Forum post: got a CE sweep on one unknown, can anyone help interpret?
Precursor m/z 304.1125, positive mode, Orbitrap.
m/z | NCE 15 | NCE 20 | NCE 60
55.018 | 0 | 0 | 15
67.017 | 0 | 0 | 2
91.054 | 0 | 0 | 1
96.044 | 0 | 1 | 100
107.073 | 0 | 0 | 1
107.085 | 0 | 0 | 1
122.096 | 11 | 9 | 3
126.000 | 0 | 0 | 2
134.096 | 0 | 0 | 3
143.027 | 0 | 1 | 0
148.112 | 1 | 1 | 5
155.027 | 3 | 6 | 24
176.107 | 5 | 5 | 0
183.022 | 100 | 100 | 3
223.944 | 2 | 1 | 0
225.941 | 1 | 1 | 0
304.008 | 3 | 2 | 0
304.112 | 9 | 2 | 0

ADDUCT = [M+H]+
FORMULA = C15H17N3O2S
SMILES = O=C(NC1CCC(Oc2cnccn2)CC1)c1cccs1
